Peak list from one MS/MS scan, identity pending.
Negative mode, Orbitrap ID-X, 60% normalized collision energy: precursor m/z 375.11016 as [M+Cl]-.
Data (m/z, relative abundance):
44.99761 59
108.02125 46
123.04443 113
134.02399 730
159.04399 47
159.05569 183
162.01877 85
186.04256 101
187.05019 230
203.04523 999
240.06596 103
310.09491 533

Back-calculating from [M+Cl]-, 375.11016 - 34.9694 yields a neutral mass of 340.1408 Da.
formula_candidates=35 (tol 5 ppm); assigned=C19H20N2O4; error=-4.6 ppm; rdbe=11
Annotated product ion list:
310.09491 C17H14N2O4-, loss of C2H6Cl
203.04523 C10H7N2O3-, loss of C9H13ClO
186.04256 C10H6N2O2-, loss of C9H14ClO2
159.05569 C9H7N2O-, loss of C10H13ClO3
123.04443 C7H7O2-, loss of C12H13ClN2O2
Output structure c1c(OCC)ccc(-c2n[nH]c(C)c2Oc2cccc(OC)c2)c1O, formula C19H20N2O4.
